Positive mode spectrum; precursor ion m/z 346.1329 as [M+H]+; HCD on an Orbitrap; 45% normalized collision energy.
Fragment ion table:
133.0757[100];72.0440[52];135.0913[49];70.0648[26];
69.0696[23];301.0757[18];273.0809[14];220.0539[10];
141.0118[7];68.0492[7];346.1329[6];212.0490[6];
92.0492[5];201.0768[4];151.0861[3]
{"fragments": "301.0757 C14H13N4O2S+, 273.0809 C13H13N4OS+, 135.0913 C8H11N2+, 133.0757 C8H9N2+, 72.0440 C3H6NO+", "neutral_losses": "C2H7N (dimethylamine or ethylamine) to 301.0757", "formula": "C16H19N5O2S", "rdbe": "10", "groups": "amide, thiazole, pyrimidine", "smiles": "C(=O)(c1sc(NC(=O)c2cc(C)nc(C3CC3)n2)nc1C)N(C)C"}
